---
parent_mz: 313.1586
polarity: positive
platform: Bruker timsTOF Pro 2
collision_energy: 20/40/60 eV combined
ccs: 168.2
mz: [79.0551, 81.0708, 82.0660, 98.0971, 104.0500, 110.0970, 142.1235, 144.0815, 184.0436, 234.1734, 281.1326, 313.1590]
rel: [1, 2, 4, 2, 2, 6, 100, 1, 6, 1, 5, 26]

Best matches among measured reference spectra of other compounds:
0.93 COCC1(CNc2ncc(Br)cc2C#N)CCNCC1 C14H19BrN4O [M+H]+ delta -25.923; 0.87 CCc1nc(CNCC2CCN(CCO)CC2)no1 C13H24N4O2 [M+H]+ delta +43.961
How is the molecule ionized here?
[M+H]+
Write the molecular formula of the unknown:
C15H24N2O3S
Which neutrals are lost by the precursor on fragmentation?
CH4O (methanol) to 281.1326
What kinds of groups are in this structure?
sulfone; methoxy; secondary amine; aniline nitrogen; benzene ring; piperidine
Which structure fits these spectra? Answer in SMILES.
COCC1(CNc2ccccc2S(C)(=O)=O)CCNCC1
